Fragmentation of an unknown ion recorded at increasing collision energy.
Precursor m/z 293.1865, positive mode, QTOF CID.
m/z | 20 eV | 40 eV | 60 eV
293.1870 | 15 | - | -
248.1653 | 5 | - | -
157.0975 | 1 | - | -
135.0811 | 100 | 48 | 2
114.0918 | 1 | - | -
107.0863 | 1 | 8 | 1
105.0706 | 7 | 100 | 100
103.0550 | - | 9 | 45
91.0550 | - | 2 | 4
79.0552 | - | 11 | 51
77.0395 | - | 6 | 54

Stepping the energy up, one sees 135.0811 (C9H11O+) lose its lead to 105.0706 (C8H9+).
ADDUCT	[M+H]+
FRAGMENTS	135.0811 C9H11O+; 105.0706 C8H9+; 103.0550 C8H7+; 79.0552 C6H7+; 77.0395 C6H5+
FORMULA	C16H24N2O3
SMILES	COCC1(C(N)=O)CCCN1Cc1cc(C)ccc1OC
